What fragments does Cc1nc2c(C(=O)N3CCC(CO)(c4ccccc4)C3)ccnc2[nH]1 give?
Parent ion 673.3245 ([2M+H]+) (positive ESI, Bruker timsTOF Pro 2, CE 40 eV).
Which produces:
mz[178.062]=11 mz[337.166]=100(C19H21N4O2+)
